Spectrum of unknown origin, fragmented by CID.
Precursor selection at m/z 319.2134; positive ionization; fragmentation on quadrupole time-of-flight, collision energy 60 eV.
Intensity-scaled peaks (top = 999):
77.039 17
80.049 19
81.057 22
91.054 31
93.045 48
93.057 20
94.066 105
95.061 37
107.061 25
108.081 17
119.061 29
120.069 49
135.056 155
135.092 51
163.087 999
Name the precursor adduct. [M+H]+. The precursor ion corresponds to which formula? C17H27N4O2+. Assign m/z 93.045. C5H5N2+. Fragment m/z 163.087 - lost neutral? C8H16N2O. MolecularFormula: C17H26N4O2. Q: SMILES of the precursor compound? Cn1nc2c(c1C(=O)N1CCCCCNC(=O)CC1)CCCC2.
